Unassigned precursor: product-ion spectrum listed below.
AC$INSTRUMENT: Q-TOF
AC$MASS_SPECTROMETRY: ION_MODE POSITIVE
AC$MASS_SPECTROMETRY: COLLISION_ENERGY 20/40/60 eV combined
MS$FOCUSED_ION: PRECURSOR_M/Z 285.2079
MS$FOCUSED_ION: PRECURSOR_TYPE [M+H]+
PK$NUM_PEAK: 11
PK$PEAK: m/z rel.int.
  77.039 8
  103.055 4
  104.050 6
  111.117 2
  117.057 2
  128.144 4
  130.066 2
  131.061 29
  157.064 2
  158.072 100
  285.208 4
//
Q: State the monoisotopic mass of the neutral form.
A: 284.2001
Q: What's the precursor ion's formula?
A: C17H25N4+
Q: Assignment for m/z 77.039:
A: C6H5+
Q: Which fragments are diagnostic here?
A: 77.039 = phenyl
Q: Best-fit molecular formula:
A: C17H24N4
Q: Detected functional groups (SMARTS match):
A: secondary amine; benzene ring; long alkyl chain
Q: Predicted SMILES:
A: c1ccc(C(NC2CCCCCCC2)c2nnc[nH]2)cc1
